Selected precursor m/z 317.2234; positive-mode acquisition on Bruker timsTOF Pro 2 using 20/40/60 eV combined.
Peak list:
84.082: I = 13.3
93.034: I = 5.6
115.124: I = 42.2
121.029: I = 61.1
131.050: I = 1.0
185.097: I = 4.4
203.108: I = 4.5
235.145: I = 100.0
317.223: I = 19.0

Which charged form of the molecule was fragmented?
[M+H]+
Note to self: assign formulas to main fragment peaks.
235.145 C13H19N2O2+, 203.108 C13H15O2+, 185.097 C13H13O+, 121.029 C7H5O2+, 115.124 C6H15N2+, 93.034 C6H5O+, 84.082 C5H10N+
What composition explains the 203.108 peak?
C13H15O2+
m/z 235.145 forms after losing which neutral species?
C6H10
Formula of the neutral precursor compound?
C19H28N2O2
Which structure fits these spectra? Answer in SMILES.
CNCC1CCN(C(=O)c2ccccc2OC2CCCCC2)C1
Assigned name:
({1-[2-(cyclohexyloxy)benzoyl]pyrrolidin-3-yl}methyl)(methyl)amine
